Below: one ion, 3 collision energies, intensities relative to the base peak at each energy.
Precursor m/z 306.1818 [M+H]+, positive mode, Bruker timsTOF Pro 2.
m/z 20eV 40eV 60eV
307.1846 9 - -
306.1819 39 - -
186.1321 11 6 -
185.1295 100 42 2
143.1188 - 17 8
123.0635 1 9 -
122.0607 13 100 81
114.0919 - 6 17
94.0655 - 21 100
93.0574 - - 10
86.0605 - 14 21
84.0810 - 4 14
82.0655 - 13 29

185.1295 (C9H17N2O2+) dominates at low energy and 94.0655 (C6H8N+) at high energy.
Annotate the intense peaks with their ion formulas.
185.1295 C9H17N2O2+; 143.1188 C7H15N2O+; 122.0607 C7H8NO+; 114.0919 C6H12NO+; 94.0655 C6H8N+; 93.0574 C6H7N+; 86.0605 C4H8NO+; 84.0810 C5H10N+
Best-fit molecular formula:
C16H23N3O3
Structure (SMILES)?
Oc1ccc(C)nc1CN1CCC2OCCN(C(C)=O)C2C1
